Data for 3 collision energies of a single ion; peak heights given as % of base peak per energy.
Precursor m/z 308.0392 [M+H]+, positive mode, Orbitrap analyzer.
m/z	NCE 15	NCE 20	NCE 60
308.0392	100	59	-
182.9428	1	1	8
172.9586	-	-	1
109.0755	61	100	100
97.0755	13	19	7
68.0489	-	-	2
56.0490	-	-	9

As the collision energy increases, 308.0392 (C13H15BrN3O+) gives way to 109.0755 (C6H9N2+) as the dominant ion.
Question: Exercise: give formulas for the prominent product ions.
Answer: 109.0755 C6H9N2+; 97.0755 C5H9N2+
Question: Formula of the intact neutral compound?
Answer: C13H14BrN3O
Question: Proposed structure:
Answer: Cc1c(CNC(=O)c2cccc(Br)c2)cnn1C
